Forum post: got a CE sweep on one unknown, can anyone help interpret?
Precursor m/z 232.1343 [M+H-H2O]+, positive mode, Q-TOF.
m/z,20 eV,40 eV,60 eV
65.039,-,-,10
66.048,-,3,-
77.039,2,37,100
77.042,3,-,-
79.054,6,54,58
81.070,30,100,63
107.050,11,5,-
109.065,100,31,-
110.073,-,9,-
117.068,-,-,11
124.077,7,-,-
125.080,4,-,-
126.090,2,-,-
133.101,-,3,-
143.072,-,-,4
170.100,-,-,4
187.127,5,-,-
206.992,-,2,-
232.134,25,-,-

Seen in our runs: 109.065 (C7H9O+) tops the low-energy scan, 77.039 (C6H5+) tops the high-energy scan.
Question: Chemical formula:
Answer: C14H19NO3
Question: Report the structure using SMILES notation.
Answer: O=C(O)C1CC1C1CC1NC(=O)C12CCCC1C2
